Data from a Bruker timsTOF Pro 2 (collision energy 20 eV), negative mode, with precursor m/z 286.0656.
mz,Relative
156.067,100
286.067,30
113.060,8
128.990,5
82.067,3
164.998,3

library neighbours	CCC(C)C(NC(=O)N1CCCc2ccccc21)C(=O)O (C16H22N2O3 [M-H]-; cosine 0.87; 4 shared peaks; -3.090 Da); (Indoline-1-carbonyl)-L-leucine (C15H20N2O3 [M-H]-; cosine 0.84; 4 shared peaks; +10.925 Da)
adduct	[M-H]-
neutral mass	287.0724
candidate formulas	C13H15ClFNO3 (+1.5 ppm), C11H14FN3O3S (-3.9 ppm), C11H11F2N3O4 (+3.9 ppm), C9H19FNO4PS (-9.6 ppm); 39 CHNOPSFCl formulas within 10 ppm
formula	C13H15ClFNO3
smiles	C(C(C)C)C(NC(=O)c1c(F)cccc1Cl)C(=O)O
